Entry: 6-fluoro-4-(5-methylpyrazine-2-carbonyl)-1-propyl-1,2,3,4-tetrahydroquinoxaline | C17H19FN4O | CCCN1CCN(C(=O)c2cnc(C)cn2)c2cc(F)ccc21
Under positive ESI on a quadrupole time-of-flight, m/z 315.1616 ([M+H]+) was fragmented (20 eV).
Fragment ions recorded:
strong (>30%): 315.162 [C17H20FN4O+] 194.122 [C11H15FN2+]
medium (5-30%): 257.121 [C14H14FN4+] 193.114 [C11H14FN2+] 165.083 [C9H10FN2+]
weak (<5%): 272.107 [C14H13FN4O+] 121.040 [C6H5N2O+] 93.045 [C5H5N2+]
